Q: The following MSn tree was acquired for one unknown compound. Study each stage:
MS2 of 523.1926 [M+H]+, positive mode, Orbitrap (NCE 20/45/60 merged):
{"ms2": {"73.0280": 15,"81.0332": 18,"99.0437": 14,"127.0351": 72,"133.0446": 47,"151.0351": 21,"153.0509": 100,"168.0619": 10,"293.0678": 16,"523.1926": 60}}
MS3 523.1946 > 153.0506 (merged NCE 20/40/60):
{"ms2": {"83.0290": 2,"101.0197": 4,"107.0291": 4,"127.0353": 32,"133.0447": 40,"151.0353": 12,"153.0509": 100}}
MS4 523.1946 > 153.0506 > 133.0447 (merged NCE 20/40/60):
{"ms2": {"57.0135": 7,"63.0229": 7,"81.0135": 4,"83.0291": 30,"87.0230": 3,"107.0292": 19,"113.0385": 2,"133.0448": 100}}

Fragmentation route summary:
C23H29F2N6O4S+ -(C14H22N6O4S)-> C9H7F2+ -(FH)-> C9H6F+
MolecularFormula: C23H28F2N6O4S. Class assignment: Triazolopyrimidines. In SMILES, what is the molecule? CCCSc1nc(NC2CC2c2ccc(F)c(F)c2)c2nnn(C3CC(OCCO)C(O)C3O)c2n1. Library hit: Ticagrelor.
